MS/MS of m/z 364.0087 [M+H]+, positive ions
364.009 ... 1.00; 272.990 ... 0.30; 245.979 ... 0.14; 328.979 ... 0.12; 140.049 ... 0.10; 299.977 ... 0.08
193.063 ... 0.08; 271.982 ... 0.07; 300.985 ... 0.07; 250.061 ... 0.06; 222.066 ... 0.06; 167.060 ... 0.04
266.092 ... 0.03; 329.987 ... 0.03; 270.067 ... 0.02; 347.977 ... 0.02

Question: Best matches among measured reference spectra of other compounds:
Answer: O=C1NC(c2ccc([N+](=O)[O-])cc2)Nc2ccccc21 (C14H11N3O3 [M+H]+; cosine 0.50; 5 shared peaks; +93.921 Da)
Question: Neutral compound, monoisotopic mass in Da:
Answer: 363.0019
Question: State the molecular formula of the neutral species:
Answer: C15H11BrFN3O2
Question: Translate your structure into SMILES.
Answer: COc1cc2c(Nc3ccc(Br)cc3F)ncnc2cc1O
Question: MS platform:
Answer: Orbitrap ID-X, MSn scans merged into one pseudo-MS2
Question: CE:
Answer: merged NCE 20/40/60
